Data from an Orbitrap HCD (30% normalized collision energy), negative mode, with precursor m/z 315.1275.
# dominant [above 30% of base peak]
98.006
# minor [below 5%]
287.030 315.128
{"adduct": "[M-H]-", "formula": "C16H20N4OS", "smiles": "O=C(NCC1CCN(c2ccccn2)CC1)Nc1cccs1"}
